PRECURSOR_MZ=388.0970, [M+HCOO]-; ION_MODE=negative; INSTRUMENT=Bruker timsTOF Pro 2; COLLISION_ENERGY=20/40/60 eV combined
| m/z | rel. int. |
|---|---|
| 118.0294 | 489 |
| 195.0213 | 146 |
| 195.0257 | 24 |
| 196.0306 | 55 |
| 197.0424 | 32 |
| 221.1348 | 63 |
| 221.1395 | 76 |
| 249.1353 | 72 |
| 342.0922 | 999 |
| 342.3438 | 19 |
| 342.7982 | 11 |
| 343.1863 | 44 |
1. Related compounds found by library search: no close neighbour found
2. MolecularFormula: C17H17N3O3S
3. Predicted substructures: aniline nitrogen; nitrile; sulfonamide; benzene ring
4. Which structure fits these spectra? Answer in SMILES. N#Cc1cccc(OCCN2CCc3cc(S(N)(=O)=O)ccc32)c1
